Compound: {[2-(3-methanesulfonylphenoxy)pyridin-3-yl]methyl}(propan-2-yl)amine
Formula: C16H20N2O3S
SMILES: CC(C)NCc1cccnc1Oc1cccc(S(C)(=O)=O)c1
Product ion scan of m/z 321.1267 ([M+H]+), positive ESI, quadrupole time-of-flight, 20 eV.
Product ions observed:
182.0610 156
183.0685 999
262.0544 307
264.0694 43
321.1279 570
Ion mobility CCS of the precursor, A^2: 170.6
